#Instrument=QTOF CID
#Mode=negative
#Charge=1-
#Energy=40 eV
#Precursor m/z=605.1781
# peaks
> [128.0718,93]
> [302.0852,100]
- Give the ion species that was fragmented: [2M-H]-
- Top-ranked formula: C16H17NO3S
- How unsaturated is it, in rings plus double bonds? 9
- Functional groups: carboxylic acid, amide, benzene ring, piperidine, thiophene
- What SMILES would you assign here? O=C(O)C1CCN(C(=O)Cc2csc3ccccc23)CC1
